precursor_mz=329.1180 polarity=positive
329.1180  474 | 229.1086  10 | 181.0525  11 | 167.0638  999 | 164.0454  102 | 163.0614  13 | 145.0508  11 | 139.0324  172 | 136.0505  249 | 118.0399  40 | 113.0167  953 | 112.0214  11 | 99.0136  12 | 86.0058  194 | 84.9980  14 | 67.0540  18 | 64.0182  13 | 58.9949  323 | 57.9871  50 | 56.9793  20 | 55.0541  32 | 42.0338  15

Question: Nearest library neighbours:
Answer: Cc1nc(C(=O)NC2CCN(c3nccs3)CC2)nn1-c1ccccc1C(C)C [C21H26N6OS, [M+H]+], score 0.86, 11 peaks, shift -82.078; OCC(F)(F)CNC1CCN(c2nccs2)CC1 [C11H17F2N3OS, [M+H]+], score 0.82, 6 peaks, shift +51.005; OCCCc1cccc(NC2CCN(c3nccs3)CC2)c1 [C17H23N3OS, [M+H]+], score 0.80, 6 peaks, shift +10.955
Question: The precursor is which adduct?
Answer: [M+H]+
Question: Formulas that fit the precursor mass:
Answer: C15H16N6OS (+0.3 ppm), C7H17F5N6OS (+0.8 ppm), C10H11F3N10 (-4.0 ppm), C12H14F6N4 (-4.7 ppm); 34 CHNOPSFCl formulas within 5 ppm
Question: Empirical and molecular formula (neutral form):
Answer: C15H16N6OS
Question: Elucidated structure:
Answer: n1c(C(=O)NC2CCN(c3nccs3)CC2)ccc2[nH]cnc12
Question: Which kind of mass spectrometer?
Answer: Orbitrap ID-X, MSn scans merged into one pseudo-MS2
Question: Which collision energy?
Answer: NCE 20/30/40/60 merged
